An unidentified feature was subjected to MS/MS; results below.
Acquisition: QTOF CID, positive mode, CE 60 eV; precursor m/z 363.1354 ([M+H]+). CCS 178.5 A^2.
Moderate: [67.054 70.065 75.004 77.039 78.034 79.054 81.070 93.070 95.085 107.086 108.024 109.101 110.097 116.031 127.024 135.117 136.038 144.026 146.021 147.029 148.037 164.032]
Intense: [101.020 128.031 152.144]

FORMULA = C16H21F3N2O2S
SMILES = O=S(=O)(c1cccnc1C(F)(F)F)N1CCCC2(CCCCC2)C1
